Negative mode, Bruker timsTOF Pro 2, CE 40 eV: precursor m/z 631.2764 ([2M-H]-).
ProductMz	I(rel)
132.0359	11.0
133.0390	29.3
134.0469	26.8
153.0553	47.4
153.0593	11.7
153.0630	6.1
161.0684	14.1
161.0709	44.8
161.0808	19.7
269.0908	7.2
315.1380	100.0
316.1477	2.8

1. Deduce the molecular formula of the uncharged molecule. C17H20N2O4
2. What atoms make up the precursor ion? C34H39N4O8-
3. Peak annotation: 161.0709 C9H9N2O-, 153.0553 C8H9O3-, 133.0390 C7H5N2O-
4. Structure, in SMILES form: CCOc1ccc(C#N)cc1NC(=O)CC1(C(=O)O)CCCC1
